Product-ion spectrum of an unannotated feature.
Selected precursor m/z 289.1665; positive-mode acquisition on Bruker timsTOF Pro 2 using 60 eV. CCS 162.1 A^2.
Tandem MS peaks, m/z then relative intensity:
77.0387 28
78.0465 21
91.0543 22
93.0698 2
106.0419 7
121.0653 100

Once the [M+H]+ adduct is accounted for, M = 289.1665 - 1.0073 = 288.1592 Da.
Taking C15H20N4O2 from the 15 candidates at 10 ppm (+2.1 ppm error, RDBE 8).
Annotated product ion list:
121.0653 C8H9O+, loss of C7H12N4O; methoxybenzyl
91.0543 C7H7+, loss of C8H14N4O2; benzyl/tropylium
78.0465 C6H6+, loss of C9H15N4O2
77.0387 C6H5+, loss of C9H16N4O2; phenyl
The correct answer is 3-[3-(1H-imidazol-1-yl)propyl]-1-[(4-methoxyphenyl)methyl]urea, C15H20N4O2, SMILES COc1ccc(CNC(=O)NCCCn2ccnc2)cc1.
